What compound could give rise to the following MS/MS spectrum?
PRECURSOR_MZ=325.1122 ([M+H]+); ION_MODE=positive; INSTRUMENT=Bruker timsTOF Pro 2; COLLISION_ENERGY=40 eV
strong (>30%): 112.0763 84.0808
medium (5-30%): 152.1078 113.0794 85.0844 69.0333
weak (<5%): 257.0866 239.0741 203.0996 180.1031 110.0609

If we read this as [M+H]+, the neutral should be 325.1122 - 1.0073 = 324.1049 Da.
10 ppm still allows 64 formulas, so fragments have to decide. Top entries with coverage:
C9H18ClFN8S +0.5 ppm, 95%
C16H18ClFN2O2 +2.6 ppm, 95%
C15H18FN2O3P +3.1 ppm, 95%
C9H20N6O3S2 +3.4 ppm, 95%
C14H14F2N4O3 +4.7 ppm, 95%
Fragments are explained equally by C16H18ClFN2O2 and C9H20N6O3S2; identified formula C16H18ClFN2O2 (+2.6 ppm, RDBE 8).
Major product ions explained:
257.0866 C12H15ClFN2O+, loss of C4H4O
239.0741 C12H13ClFN2+, loss of C4H6O2
112.0763 C6H10NO+, loss of C10H9ClFNO
84.0808 C5H10N+, loss of C11H9ClFNO2; tetrahydropyridinium (piperidine type)
69.0333 C4H5O+, loss of C12H14ClFN2O
Taken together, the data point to O=C(Nc1ccc(Cl)c(F)c1)C1CCCN(C(=O)C2CC2)C1 (C16H18ClFN2O2).
